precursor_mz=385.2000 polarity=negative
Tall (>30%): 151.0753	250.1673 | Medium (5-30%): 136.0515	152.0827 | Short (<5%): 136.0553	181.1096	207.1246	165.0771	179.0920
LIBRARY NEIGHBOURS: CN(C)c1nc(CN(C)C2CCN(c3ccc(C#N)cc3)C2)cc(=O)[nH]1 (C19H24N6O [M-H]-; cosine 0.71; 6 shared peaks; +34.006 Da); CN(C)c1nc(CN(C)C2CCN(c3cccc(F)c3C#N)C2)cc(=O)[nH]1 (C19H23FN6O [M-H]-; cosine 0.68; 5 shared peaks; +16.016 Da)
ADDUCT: [M-H]-
CANDIDATE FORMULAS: C19H26N6O3 (+1.7 ppm), C18H30F4O4 (-1.9 ppm), C18H36ClFO3S (+3.9 ppm), C12H31FN8OS2 (+6.9 ppm); 72 CHNOPSFCl formulas within 10 ppm
FORMULA: C19H26N6O3
FRAGMENTS: 250.1673 C12H20N5O-, 152.0827 C7H10N3O-, 136.0515 C6H6N3O-
GROUPS: amide, tertiary amine, pyridine, pyrrolidine, pyrimidine
SMILES: Cc1ccnc(O)c1C(=O)N1CCC(N(C)Cc2cc(=O)[nH]c(N(C)C)n2)C1
INSTRUMENT: Bruker timsTOF Pro 2
COLLISION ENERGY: 60 eV
CCS: 191.8
